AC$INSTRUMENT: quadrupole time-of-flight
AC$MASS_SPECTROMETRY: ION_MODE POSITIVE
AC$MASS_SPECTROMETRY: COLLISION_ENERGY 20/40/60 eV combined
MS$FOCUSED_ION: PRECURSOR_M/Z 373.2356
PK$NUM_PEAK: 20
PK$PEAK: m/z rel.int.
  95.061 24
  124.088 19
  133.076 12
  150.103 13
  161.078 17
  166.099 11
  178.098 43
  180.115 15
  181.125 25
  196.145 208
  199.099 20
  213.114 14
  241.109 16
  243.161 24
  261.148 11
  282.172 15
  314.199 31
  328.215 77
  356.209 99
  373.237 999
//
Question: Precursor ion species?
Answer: [M+H]+
Question: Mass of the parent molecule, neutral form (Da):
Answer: 372.2274
Question: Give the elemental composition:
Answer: C19H28N6O2
Question: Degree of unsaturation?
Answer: 9
Question: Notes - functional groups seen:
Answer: lactam, methoxy, aniline nitrogen, pyrazole, pyrimidine
Question: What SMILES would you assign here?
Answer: COCc1cc(NC2CCC(=O)NC2c2cnn(C)c2)nc(C(C)(C)C)n1
